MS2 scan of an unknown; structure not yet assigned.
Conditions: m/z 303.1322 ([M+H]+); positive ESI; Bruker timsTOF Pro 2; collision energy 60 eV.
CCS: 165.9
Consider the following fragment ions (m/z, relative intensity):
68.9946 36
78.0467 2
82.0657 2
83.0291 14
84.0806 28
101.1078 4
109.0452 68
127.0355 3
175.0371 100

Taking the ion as [M+H]+, the neutral mass is 303.1322 - 1.0073 = 302.1249 Da.
38 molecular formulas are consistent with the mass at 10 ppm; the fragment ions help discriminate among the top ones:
C9H15FN8O3 -0.6 ppm, 86%
C14H17F3N2O2 +2.4 ppm, 100%
C17H16F2N2O +6.1 ppm, 86%
m/z 68.9946 unexplained by C9H15FN8O3; explained by C14H17F3N2O2 as CF3+.
Fragment-based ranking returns C14H17F3N2O2; error = +2.4 ppm, RDBE = 6.
Fragments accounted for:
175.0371 C8H6F3O+, loss of C6H12N2O
127.0355 C7H5F2+, loss of C7H13FN2O2
101.1078 C5H13N2+, loss of C9H5F3O2
84.0806 C5H10N+, loss of C9H8F3NO2
68.9946 CF3+, loss of C13H18N2O2
Cleaved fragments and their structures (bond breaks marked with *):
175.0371 *Cc1ccc(OC(F)(F)F)cc1
101.1078 *N1CCC(CN)C1
68.9946 *C(F)(F)F
Identified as 1-[3-(aminomethyl)pyrrolidin-1-yl]-2-[4-(trifluoromethoxy)phenyl]ethan-1-one (C14H17F3N2O2); SMILES: O=C(Cc1ccc(OC(F)(F)F)cc1)N1CCC(CN)C1
